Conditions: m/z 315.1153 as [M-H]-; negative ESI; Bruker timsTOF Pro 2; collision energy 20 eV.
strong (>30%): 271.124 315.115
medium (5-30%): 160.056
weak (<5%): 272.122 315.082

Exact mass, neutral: 316.1223. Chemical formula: C17H17FN2O3. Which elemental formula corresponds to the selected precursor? C17H16FN2O3-. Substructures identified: carboxylic acid, amide, benzene ring, pyridine, piperidine, aryl fluoride. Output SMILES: Cc1nc2cc(F)ccc2cc1C(=O)N1CCCC(C(=O)O)C1.
